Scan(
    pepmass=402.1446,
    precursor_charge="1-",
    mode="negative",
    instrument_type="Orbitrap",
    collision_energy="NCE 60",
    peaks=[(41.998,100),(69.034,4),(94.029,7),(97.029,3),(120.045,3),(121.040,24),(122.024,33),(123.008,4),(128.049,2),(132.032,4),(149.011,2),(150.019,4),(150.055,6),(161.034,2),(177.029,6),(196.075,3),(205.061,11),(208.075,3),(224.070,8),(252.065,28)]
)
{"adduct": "[M-H]-", "neutral_mass": "403.1532", "precursor_ion": "C23H20N3O4-", "fragments": "252.065 C15H10NO3-; 205.061 C10H9N2O3-; 122.024 C6H4NO2-; 121.040 C6H5N2O-; 41.998 CNO-", "diagnostic_ions": "41.998 = cyanate", "formula": "C23H21N3O4", "groups": "amide, benzene ring, pyridine", "smiles": "O=C(NC(Cc1ccccc1)C(=O)Nc1ccc2c(c1)OCCO2)c1cccnc1"}
